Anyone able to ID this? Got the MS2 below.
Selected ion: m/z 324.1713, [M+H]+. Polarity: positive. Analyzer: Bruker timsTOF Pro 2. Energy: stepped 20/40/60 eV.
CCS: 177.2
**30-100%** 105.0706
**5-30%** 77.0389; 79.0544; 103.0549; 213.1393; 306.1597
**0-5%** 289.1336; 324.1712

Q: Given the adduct [M+H]+, what is the neutral mass? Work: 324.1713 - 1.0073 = 323.1640 Da.
Q: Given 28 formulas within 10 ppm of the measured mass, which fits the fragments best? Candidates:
C16H22FN3O3 -1.5 ppm, 98%
C19H21N3O2 +2.0 ppm, 98%
C17H26NO3P -3.1 ppm, 100%
Tied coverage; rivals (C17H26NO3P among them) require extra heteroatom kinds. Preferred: C19H21N3O2, +2.0 ppm, RDBE 11.
How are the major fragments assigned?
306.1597 C19H20N3O+, loss of water (H2O)
213.1393 C14H17N2+, loss of C5H5NO2
105.0706 C8H9+, loss of C11H13N3O2
103.0549 C8H7+, loss of C11H15N3O2
79.0544 C6H7+, loss of C13H15N3O2
77.0389 C6H5+, loss of C13H17N3O2; phenyl
Explained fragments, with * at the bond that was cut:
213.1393 *Nc1ccccc1NCc1ccccc1C
105.0706 *Cc1ccccc1C
103.0549 *Cc1ccccc1C
Spectrum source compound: c1(NCc2ccccc2C)ccccc1NC(=O)C1CCC(=O)N1, C19H21N3O2.
